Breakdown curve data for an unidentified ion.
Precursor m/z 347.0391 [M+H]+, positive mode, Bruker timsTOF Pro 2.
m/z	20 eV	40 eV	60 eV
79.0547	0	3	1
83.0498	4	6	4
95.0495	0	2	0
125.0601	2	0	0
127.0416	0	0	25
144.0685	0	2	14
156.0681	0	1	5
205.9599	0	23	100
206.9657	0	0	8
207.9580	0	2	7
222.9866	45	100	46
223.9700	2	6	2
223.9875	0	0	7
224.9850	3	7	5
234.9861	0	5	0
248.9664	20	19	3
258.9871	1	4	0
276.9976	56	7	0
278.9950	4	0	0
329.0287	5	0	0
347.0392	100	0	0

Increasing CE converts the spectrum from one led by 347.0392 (C16H16BrN2O2+) to one led by 205.9599 (C9H5BrN+).
{"fragments": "276.9976 C12H10BrN2O+, 248.9664 C10H6BrN2O+, 222.9866 C9H8BrN2+, 205.9599 C9H5BrN+, 144.0685 C9H8N2+, 127.0416 C9H5N+", "formula": "C16H15BrN2O2", "smiles": "O=C(Nc1nccc2cc(Br)ccc12)C1CC12CCOC2"}
